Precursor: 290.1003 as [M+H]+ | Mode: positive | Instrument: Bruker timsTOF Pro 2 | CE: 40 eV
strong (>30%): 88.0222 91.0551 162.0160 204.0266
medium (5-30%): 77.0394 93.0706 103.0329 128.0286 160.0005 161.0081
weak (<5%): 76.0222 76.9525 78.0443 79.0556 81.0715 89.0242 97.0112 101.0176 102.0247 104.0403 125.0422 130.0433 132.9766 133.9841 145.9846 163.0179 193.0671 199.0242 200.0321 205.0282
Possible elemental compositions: C10H16ClN5O3 (-4.0 ppm), C11H19N3O2S2 (+4.0 ppm), C15H15NO5 (-6.9 ppm), C11H14ClF2N5 (+8.5 ppm); 39 CHNOPSFCl formulas within 10 ppm. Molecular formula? C11H19N3O2S2. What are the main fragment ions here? 204.0266 C6H10N3OS2+, 162.0160 C4H8N3S2+, 91.0551 C7H7+. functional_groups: alcohol; thioether. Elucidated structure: CCNc1nnc(SCC(O)CC2(O)CCC2)s1.
